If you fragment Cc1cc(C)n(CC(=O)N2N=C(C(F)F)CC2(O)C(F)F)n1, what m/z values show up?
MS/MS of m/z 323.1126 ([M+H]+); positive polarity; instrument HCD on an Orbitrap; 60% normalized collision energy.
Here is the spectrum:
-----
[42.034,25] "C2H4N+"
[68.049,80]
[79.054,59]
[82.065,65]
[83.990,190]
[97.076,61] "C5H9N2+"
[109.076,999] "C6H9N2+"
[136.086,39] "C7H10N3+"
[137.071,38] "C7H9N2O+"
[153.048,28]
-----
